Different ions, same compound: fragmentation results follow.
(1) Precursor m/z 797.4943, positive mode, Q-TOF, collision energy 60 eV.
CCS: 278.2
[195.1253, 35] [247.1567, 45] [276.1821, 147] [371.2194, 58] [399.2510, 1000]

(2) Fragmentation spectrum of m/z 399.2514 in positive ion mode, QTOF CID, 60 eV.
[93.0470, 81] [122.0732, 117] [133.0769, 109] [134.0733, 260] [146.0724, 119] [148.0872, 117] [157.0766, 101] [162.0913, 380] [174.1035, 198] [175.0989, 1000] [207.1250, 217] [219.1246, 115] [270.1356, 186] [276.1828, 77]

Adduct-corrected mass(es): 398.2435 from 797.4943 as [2M+H]+; 398.2441 from 399.2514 as [M+H]+.
Formula	C21H30N6O2
Fragments	from the [2M+H]+ precursor, 399.2510 C21H31N6O2+; 371.2194 C19H27N6O2+; 276.1821 C14H22N5O+; 247.1567 C13H19N4O+; 195.1253 C9H15N4O+
Smiles	Cc1nc(C(=O)N(C)C)nc(N2CCC(NCc3cc(C4CCC4)on3)C2)c1C
